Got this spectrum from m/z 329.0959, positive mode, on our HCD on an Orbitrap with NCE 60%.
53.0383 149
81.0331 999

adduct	[M+H]+
candidate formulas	C15H10F2N6O (+0.6 ppm), C13H19ClF2O5 (-0.9 ppm), C17H16N2O3S (+1.4 ppm), C9H17F5N2O3S (+1.9 ppm), C10H10F6N6 (+4.6 ppm); 39 CHNOPSFCl formulas within 5 ppm
formula	C17H16N2O3S
fragments	81.0331 C5H5O+, 53.0383 C4H5+
smiles	Cc1ccc(S(=O)(=O)N(Cc2ccco2)c2ccccn2)cc1
